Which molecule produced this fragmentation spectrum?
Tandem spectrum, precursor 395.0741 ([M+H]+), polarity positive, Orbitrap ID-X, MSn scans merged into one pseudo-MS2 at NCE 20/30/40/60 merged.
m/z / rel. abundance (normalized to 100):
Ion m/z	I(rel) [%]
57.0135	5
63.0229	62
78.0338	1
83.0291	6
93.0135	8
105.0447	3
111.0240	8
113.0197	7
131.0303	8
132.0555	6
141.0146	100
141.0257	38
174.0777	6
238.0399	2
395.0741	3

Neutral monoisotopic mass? 394.0660
Lost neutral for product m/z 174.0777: C7H5F2NO3S
Elemental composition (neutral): C15H12F2N6O3S
Top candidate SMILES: Nc1nc(Nc2ccc(S(N)(=O)=O)cc2)nn1C(=O)c1c(F)cccc1F
